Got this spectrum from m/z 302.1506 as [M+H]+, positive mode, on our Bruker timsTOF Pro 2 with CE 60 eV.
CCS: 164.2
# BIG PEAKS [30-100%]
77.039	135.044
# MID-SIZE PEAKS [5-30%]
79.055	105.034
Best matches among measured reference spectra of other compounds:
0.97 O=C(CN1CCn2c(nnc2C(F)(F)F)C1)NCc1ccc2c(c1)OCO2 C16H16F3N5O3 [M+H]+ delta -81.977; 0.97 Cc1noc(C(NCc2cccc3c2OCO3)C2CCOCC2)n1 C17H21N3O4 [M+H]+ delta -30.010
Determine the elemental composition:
C16H19N3O3
Top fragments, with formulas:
135.044 C8H7O2+; 105.034 C7H5O+; 79.055 C6H7+; 77.039 C6H5+
Structurally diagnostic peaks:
77.039 = phenyl
Proposed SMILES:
COC1CC(c2ncc[nH]2)N(Cc2cccc3c2OCO3)C1
